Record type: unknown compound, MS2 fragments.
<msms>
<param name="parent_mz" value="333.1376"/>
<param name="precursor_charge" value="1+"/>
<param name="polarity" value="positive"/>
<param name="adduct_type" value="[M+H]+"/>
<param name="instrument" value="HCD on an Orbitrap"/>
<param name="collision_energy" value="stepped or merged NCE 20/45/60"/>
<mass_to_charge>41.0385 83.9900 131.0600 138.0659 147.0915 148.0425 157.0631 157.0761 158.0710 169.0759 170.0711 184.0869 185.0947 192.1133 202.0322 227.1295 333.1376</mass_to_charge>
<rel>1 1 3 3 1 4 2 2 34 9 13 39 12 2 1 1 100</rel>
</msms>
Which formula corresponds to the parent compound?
C16H20N4O2S
Predicted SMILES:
CN(CC1CN(c2ncnc3ccccc23)C1)S(=O)(=O)C1CC1
Proposed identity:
N-methyl-N-{[1-(quinazolin-4-yl)azetidin-3-yl]methyl}cyclopropanesulfonamide
